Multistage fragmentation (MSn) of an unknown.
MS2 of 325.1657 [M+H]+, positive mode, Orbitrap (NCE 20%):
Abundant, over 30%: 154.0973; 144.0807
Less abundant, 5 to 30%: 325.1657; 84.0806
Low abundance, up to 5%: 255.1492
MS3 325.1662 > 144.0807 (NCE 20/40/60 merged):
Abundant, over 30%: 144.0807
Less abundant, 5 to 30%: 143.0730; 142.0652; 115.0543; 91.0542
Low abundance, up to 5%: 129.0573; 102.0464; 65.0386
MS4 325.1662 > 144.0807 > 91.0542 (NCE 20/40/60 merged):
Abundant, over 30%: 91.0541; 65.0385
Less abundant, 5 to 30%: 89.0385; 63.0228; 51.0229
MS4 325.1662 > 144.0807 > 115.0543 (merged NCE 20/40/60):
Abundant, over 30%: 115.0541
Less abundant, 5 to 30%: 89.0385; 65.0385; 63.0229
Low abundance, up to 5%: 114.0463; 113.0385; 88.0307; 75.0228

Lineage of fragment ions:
C18H21N4O2+ -(C8H11N3O2)-> C10H10N+ -(C3H3N)-> C7H7+
C18H21N4O2+ -(C8H11N3O2)-> C10H10N+ -(CH3N)-> C9H7+
Question: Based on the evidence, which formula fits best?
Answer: C18H20N4O2
Question: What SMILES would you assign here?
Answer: Cc1cccc2c(CC(=O)N3CCCCC3c3ncon3)c[nH]c12
Question: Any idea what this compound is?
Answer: 2-(7-methyl-1H-indol-3-yl)-1-[2-(1,2,4-oxadiazol-3-yl)piperidin-1-yl]ethan-1-one
